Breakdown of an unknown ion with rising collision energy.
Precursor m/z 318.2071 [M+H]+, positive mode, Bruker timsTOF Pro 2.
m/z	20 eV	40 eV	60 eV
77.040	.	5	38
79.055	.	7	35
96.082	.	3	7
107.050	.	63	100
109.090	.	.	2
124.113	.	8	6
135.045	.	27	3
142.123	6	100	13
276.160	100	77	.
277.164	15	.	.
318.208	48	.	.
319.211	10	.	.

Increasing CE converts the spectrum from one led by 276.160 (C16H22NO3+) to one led by 107.050 (C7H7O+).
{"formula": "C19H27NO3", "smiles": "CC(C)Oc1ccccc1CC(=O)N1CCC2(CCCOC2)C1"}
